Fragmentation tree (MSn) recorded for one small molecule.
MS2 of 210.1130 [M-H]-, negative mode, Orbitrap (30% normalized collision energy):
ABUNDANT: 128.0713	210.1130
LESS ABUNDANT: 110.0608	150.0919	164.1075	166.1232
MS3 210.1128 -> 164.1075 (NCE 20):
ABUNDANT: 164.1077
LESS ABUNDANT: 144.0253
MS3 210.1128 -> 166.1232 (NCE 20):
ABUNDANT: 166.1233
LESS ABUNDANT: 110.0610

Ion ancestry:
C11H16NO3- -(CH2O2)-> C10H14NO-
C11H16NO3- -(CO2)-> C10H16NO-
Q: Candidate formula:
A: C11H17NO3
Q: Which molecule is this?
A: 1-(2-methylcyclopropanecarbonyl)piperidine-2-carboxylic acid
Q: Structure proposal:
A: CC1CC1C(=O)N1CCCCC1C(=O)O
